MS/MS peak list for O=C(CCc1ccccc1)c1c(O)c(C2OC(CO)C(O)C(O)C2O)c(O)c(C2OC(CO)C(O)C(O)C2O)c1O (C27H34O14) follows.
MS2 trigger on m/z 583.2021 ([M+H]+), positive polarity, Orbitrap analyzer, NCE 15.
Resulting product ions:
367.118(22)(C21H19O6+) 379.118(19)(C22H19O6+) 409.128(19)(C23H21O7+) 415.139(75)(C22H23O8+) 427.139(28)(C23H23O8+) 433.129(18) 445.149(100)(C23H25O9+) 469.149(52)(C25H25O9+) 481.149(25) 511.160(32)(C27H27O10+) 529.170(43)(C27H29O11+) 547.181(59)(C27H31O12+)
